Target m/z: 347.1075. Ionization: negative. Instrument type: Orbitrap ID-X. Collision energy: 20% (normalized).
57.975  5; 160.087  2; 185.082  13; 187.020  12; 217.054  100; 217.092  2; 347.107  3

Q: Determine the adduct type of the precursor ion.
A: [M-H]-
Q: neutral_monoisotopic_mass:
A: 348.1157
Q: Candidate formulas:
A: C18H16N6S (-2.7 ppm), C11H21N6O3PS (+4.1 ppm), C10H14F6N6O (+4.2 ppm); 48 CHNOPSFCl formulas within 5 ppm
Q: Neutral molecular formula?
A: C18H16N6S
Q: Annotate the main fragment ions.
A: 217.054 C10H9N4S-; 187.020 C9H5N3S-; 185.082 C10H9N4-
Q: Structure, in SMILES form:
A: CCn1c2ccccc2n2c(SCc3nc4ccccc4[nH]3)nnc12
Q: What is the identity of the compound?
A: 1H-benzimidazol-2-ylmethyl 9-ethyl-9H-[1,2,4]triazolo[4,3-a]benzimidazol-3-yl sulfide
